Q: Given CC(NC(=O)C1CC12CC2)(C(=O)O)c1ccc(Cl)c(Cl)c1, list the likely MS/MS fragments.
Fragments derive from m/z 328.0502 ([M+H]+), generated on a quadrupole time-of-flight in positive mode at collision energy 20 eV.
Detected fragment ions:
67.055	7 C5H7+
95.050	63 C6H7O+
112.076	100 C6H10NO+
170.977	13 C8H5Cl2+
188.004	80 C8H8Cl2N+
188.988	3 C8H7Cl2O+
198.974	6 C9H5Cl2O+
213.025	5
216.983	22 C9H7Cl2O2+
282.046	12 C14H14Cl2NO+
328.050	12 C15H16Cl2NO3+
